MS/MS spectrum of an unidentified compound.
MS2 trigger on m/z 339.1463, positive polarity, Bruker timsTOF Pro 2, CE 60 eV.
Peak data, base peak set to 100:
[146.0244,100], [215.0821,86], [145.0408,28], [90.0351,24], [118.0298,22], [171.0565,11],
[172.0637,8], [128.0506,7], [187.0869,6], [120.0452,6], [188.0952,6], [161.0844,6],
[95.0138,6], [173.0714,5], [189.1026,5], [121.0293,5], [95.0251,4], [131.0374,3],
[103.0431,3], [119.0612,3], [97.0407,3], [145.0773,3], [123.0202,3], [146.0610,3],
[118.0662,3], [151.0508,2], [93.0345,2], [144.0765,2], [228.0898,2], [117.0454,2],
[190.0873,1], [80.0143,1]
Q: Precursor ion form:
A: [M+H]+
Q: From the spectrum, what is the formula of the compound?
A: C18H18N4O3
Q: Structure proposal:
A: CCn1nc(C(=O)Nc2ccc(-c3nc(C)c(C)o3)cc2)ccc1=O
